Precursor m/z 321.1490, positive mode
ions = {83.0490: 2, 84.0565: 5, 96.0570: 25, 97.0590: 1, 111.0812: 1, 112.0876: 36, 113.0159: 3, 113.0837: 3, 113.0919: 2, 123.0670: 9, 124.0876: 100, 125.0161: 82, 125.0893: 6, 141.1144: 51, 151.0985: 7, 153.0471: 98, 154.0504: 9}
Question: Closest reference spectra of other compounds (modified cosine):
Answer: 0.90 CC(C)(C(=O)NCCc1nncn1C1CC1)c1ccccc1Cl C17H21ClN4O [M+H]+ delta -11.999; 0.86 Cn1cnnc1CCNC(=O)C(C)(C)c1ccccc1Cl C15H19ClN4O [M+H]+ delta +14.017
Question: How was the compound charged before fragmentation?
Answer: [M+H]+
Question: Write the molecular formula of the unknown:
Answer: C16H21ClN4O
Question: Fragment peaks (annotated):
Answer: 153.0471 C9H10Cl+, 151.0985 C7H11N4+, 141.1144 C6H13N4+, 125.0161 C7H6Cl+, 124.0876 C6H10N3+, 123.0670 C5H7N4+, 112.0876 C5H10N3+, 96.0570 C4H6N3+
Question: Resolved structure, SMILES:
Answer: CCn1cnnc1CCNC(=O)C(C)(C)c1cccc(Cl)c1
Question: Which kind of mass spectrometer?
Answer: Bruker timsTOF Pro 2
Question: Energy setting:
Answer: 40 eV
Question: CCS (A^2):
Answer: 176.2
